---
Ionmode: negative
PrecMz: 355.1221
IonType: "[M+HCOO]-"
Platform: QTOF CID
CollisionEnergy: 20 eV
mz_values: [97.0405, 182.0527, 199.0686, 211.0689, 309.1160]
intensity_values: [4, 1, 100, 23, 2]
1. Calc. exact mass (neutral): 310.1241
2. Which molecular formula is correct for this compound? C14H16F2N4O2
3. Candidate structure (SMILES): n1c(C)noc1CCNC(=O)NC(C)c1ccc(F)c(F)c1
